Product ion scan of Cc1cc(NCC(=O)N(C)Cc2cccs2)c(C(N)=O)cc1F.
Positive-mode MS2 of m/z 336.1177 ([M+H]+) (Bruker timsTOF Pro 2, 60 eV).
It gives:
97.011 100 C5H5S+; 99.007 5; 109.045 5 C7H6F+; 136.056 3 C8H7FN+
164.052 8 C9H7FNO+
CCS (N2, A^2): 176.1
